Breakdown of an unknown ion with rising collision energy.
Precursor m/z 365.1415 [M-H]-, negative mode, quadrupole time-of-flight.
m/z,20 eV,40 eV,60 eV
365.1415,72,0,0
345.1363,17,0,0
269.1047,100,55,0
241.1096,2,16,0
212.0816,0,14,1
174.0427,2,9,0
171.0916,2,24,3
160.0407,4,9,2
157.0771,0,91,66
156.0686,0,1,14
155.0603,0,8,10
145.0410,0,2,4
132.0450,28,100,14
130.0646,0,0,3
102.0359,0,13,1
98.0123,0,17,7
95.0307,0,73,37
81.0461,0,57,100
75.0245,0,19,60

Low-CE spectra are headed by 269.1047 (C14H13N4O2-); high-CE spectra are headed by 81.0461 (C4H5N2-).
Q: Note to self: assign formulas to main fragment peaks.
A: 345.1363 C20H17N4O2-, 269.1047 C14H13N4O2-, 241.1096 C13H13N4O-, 212.0816 C12H10N3O-, 171.0916 C11H11N2-, 157.0771 C10H9N2-, 156.0686 C10H8N2-, 155.0603 C10H7N2-
Q: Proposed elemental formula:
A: C20H19FN4O2
Q: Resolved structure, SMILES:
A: Cc1nccn1-c1ccccc1CNC(=O)CNC(=O)c1ccccc1F
